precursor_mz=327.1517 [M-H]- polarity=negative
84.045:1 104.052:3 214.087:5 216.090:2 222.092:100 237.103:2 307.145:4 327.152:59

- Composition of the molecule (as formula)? C19H21FN2O2
- Compound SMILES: CC(C)(F)C(=O)NC(Cc1ccccc1)C(=O)Nc1ccccc1
- Instrument: Bruker timsTOF Pro 2
- Energy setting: 20 eV
- CCS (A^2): 178.9
